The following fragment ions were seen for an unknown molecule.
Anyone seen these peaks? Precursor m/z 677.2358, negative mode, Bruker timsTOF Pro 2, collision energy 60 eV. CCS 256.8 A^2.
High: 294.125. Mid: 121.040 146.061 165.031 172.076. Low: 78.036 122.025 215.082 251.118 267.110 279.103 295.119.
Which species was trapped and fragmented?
[2M-H]-
Top-ranked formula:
C18H17N3O4
Enter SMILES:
CC(NC(=O)c1ccc(C(=O)O)nc1)c1ccc2c(c1)CCC(=O)N2
